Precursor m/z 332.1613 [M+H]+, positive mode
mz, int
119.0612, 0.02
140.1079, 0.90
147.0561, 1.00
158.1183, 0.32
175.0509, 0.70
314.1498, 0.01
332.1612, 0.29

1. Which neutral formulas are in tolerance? C17H21N3O4 (+2.5 ppm), C16H26ClNO4 (-3.1 ppm), C11H26ClN3O6 (+9.1 ppm), C14H22F5NO2 (-9.2 ppm), C15H20F3N3O2 (+9.9 ppm); 44 CHNOPSFCl formulas within 10 ppm
2. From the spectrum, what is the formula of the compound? C17H21N3O4
3. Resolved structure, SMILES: O=C(O)CCC1CCCCN1C(=O)Cn1c(=O)[nH]c2ccccc21
4. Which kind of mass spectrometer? Bruker timsTOF Pro 2
5. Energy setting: 20 eV
6. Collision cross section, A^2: 175.3
